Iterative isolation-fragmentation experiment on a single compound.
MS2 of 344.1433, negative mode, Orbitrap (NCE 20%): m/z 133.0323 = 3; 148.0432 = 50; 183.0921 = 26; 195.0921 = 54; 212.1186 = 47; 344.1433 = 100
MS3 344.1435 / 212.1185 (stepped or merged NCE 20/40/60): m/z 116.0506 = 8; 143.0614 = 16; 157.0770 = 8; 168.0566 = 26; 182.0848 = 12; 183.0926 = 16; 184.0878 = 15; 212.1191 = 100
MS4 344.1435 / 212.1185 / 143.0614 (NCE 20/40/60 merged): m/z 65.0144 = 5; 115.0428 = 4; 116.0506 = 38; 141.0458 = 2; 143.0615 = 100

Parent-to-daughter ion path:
C18H22N3O2S-, minus C5H8O2S gives C13H14N3-, minus C4H7N gives C9H7N2-
Which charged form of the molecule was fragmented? [M-H]-
What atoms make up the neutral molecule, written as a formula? C18H23N3O2S
Write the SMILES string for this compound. O=S(=O)(CCC1CC1)N1CCCC1c1ncc(-c2ccccc2)[nH]1
